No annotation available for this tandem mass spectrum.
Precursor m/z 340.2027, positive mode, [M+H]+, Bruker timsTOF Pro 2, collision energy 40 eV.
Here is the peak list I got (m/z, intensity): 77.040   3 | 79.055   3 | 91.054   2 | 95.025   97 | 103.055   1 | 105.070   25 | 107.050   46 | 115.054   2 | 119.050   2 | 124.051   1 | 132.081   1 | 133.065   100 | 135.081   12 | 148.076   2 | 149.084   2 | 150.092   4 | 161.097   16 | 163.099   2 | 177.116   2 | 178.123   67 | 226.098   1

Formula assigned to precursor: C20H26N3O2+. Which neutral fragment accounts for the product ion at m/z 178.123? C9H10N2O. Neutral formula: C20H25N3O2. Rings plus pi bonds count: 10. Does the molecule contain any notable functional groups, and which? amide; benzene ring; pyrazole. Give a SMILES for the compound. CCOc1ccc(C2CC2NC(=O)c2ccnn2C2CCCC2)cc1.
